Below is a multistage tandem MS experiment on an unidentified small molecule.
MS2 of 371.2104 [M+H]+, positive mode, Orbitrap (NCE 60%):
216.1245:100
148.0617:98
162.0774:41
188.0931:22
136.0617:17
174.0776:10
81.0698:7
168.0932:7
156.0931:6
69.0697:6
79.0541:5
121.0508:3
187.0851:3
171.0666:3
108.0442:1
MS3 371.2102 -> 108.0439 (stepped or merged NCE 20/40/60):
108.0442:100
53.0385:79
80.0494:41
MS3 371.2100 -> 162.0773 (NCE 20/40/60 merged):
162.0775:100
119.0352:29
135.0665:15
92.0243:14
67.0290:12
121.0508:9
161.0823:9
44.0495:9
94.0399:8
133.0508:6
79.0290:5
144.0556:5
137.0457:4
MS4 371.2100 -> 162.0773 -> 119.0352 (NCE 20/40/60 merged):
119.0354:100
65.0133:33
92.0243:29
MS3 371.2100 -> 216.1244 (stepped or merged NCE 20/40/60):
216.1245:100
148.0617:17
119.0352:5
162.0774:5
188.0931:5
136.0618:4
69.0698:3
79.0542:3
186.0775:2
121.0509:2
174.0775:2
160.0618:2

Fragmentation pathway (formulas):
C18H24FN8+ -(C11H16FN3)-> C7H8N5+ -(C2H5N)-> C5H3N4+
C18H24FN8+ -(C7H10FN3)-> C11H14N5+
1. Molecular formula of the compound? C18H23FN8
2. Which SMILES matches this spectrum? CCc1ncnc(N(C)CC2CCN(c3ncnc4nc[nH]c34)CC2)c1F
